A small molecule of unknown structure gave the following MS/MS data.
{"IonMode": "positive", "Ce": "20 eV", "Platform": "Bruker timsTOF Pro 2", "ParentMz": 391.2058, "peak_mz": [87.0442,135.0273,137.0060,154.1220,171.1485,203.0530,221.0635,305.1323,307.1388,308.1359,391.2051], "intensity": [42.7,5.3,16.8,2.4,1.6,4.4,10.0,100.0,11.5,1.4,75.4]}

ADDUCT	[M+H]+
PRECURSOR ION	C21H31N2O3S+
FRAGMENTS	305.1323 C16H21N2O2S+; 221.0635 C12H13O2S+; 203.0530 C12H11OS+; 137.0060 C7H5OS+; 135.0273 C8H7S+
FORMULA	C21H30N2O3S
GROUPS	amide, thioether, benzene ring, piperidine
SMILES	CC(C)C(=O)N1CCC(NC(=O)c2ccccc2SCC2CCCO2)CC1
